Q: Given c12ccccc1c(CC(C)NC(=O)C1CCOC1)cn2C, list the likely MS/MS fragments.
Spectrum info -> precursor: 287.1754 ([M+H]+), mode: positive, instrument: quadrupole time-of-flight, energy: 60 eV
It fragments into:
s [>30%]	130.0658 [C9H8N+], 131.0740 [C9H9N+], 144.0813 [C10H10N+], 156.0814 [C11H10N+], 157.0889 [C11H11N+]
m [5-30%]	115.0548 [C9H7+], 129.0668, 142.0659 [C10H8N+]
CCS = 165.2
